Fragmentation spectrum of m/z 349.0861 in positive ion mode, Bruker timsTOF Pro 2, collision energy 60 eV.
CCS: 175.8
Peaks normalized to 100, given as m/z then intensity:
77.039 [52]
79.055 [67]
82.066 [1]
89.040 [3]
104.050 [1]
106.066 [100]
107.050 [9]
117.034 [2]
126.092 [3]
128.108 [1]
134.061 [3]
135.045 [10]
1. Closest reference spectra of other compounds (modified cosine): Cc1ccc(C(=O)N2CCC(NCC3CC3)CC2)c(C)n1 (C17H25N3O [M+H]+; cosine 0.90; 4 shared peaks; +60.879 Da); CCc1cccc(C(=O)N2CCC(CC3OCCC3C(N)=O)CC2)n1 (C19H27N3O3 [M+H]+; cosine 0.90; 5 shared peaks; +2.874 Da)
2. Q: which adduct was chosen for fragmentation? [M+H]+
3. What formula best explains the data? C16H16N2O5S
4. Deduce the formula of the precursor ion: C16H17N2O5S+
5. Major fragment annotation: 106.066 C7H8N+; 79.055 C6H7+; 77.039 C6H5+
6. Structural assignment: O=C(O)c1cccc(S(=O)(=O)NC(C(N)=O)c2ccccc2)c1C
7. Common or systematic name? 3-{[carbamoyl(phenyl)methyl]sulfamoyl}-2-methylbenzoic acid
